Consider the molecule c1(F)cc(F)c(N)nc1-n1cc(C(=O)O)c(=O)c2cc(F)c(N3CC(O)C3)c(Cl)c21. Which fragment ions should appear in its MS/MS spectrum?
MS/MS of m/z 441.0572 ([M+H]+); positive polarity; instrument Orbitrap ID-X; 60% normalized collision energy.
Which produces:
<p m="296.0199" h="61"/>; <p m="297.0347" h="19"/>; <p m="303.0246" h="47"/>; <p m="304.0084" h="24"/>; <p m="309.0592" h="19"/>; <p m="311.0289" h="35"/>; <p m="315.0490" h="51"/>; <p m="323.0318" h="56"/>; <p m="331.0196" h="25"/>; <p m="351.0252" h="20"/>; <p m="359.0144" h="60"/>; <p m="379.0208" h="100"/>
